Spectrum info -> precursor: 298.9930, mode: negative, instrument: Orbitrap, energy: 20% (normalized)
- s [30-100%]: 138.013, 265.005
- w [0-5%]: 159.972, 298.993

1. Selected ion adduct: [M-H]-
2. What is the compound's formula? C11H10Cl2N4S
3. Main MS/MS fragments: 265.005 C11H7Cl2N4-, 138.013 C5H4N3S-
4. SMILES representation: Cc1cc2n(n1)SC(Nc1cc(Cl)ccc1Cl)N2
